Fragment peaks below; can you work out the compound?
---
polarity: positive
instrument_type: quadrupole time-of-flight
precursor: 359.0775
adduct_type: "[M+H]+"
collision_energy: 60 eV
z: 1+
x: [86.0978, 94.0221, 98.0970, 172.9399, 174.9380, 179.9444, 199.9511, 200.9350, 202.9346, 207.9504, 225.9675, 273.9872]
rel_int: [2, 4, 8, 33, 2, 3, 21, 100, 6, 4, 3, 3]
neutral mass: 358.0692
precursor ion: C15H21BrFN2O2+
fragments: 200.9350 C7H3BrFO+; 199.9511 C7H4BrFN+; 179.9444 C7H3BrN+; 172.9399 C6H3BrF+; 98.0970 C6H12N+; 94.0221 C6H3F+
formula: C15H20BrFN2O2
rdbe: 6
groups: amide, alcohol, tertiary amine, benzene ring, piperidine, aryl fluoride, aryl bromide
name: 5-bromo-2-fluoro-N-[1-hydroxy-3-(piperidin-1-yl)propan-2-yl]benzamide
smiles: O=C(NC(CO)CN1CCCCC1)c1cc(Br)ccc1F
